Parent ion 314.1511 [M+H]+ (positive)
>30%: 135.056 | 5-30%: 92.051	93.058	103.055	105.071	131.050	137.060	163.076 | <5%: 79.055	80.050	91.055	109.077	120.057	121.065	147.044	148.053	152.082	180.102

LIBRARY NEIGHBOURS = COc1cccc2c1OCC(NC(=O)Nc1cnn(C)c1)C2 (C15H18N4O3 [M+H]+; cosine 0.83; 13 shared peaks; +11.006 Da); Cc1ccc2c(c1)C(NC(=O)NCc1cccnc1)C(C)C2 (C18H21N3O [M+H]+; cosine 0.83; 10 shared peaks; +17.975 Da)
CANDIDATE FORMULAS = C14H20FN3O4 (+0.1 ppm), C17H19N3O3 (+3.8 ppm), C12H25F2N3S2 (-6.3 ppm), C13H23F3NO2P (+6.3 ppm); 34 CHNOPSFCl formulas within 10 ppm
FORMULA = C17H19N3O3
SMILES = COc1cccc2c1OCC(NC(=O)NCc1cccnc1)C2
INSTRUMENT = Bruker timsTOF Pro 2
COLLISION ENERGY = 40 eV
